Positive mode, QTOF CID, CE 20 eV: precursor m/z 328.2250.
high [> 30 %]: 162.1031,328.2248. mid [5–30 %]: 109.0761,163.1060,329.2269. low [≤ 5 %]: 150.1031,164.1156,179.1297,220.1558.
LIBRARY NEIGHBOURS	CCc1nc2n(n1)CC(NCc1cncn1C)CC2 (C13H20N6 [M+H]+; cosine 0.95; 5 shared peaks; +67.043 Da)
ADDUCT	[M+H]+
CANDIDATE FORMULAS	C17H25N7 (+1.8 ppm), C13H30FN3O5 (+2.4 ppm), C10H30N7O3P (+9.0 ppm); 18 CHNOPSFCl formulas within 10 ppm
FORMULA	C17H25N7
FRAGMENTS	179.1297 C9H15N4+, 162.1031 C9H12N3+, 150.1031 C8H12N3+, 109.0761 C6H9N2+
SMILES	CCc1nc2n(n1)CC(NCc1cnc(N3CCCC3)nc1)CC2
